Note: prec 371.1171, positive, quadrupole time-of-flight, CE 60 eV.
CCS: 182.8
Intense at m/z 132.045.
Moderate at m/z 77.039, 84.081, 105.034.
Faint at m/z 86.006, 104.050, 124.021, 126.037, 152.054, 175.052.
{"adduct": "[M+H]+", "candidate_formulas": "C18H18N4O3S (-0.4 ppm), C11H24ClN6O2PS (-2.5 ppm), C25H19ClO (-7.1 ppm); 125 CHNOPSFCl formulas within 10 ppm", "formula": "C18H18N4O3S", "diagnostic_ions": "84.081 = tetrahydropyridinium (piperidine type), 77.039 = phenyl", "smiles": "O=C(Cn1c(=O)[nH]c(=O)c2ccccc21)N1CCCCC1c1nccs1"}
